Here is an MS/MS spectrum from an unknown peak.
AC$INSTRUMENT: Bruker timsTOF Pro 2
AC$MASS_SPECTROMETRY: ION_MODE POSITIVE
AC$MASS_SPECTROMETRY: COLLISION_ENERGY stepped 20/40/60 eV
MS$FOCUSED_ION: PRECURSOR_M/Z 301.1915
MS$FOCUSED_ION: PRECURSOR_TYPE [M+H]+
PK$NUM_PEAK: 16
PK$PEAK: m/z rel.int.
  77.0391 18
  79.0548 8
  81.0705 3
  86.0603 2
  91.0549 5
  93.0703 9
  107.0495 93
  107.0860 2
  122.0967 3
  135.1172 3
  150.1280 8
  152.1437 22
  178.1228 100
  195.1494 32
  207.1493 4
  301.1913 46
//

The [M+H]+ assignment implies a neutral mass of 301.1915 - 1.0073 = 300.1842 Da.
My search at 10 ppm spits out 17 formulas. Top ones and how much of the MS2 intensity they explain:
C9H26FN6O2P +1.1 ppm, 61%
C18H24N2O2 +1.5 ppm, 95%
C15H25FN2O3 -2.3 ppm, 95%
C11H21FN8O +6.6 ppm, 95%
C15H28N2O2S -9.7 ppm, 95%
Candidate C18H24N2O2 preferred (+1.5 ppm, RDBE 8); candidates such as C15H25FN2O3 achieve the same coverage only with more heteroatom kinds.
The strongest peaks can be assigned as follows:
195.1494 C11H19N2O+, loss of C7H6O
178.1228 C11H16NO+, loss of C7H9NO
152.1437 C10H18N+, loss of C8H7NO2
150.1280 C10H16N+, loss of C8H9NO2
107.0495 C7H7O+, loss of C11H18N2O; hydroxybenzyl
93.0703 C7H9+, loss of C11H16N2O2
91.0549 C7H7+, loss of C11H18N2O2; benzyl/tropylium
79.0548 C6H7+, loss of C12H18N2O2
77.0391 C6H5+, loss of C12H20N2O2; phenyl
Pieces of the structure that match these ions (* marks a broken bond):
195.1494 *NC(=O)N1CCCC2(CC=CCC2)C1
178.1228 *C(=O)N1CCCC2(CC=CCC2)C1
152.1437 *N1CCCC2(CC=CCC2)C1
150.1280 *N1CCCC2(CC=CCC2)C1
Everything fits O=C(NCc1ccc(O)cc1)N1CCCC2(CC=CCC2)C1, a C18H24N2O2 molecule.
A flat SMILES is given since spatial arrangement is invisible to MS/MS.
